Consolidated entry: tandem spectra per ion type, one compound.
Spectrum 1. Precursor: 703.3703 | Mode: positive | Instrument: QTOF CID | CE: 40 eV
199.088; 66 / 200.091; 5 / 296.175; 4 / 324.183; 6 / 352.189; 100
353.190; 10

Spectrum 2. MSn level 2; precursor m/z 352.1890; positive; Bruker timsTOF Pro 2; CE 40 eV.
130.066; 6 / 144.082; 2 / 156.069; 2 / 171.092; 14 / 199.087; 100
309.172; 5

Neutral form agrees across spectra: 351.1815 from 703.3703 as [2M+H]+, 351.1817 from 352.1890 as [M+H]+.
{"formula": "C18H21N7O", "fragments": "from the [M+H]+ precursor, 199.087 C12H11N2O+; 171.092 C11H11N2+; 130.066 C9H8N+", "smiles": "Cc1cc(C)n(-c2ccc(C(=O)N3CCCC(c4nnn[nH]4)C3)cc2)n1"}
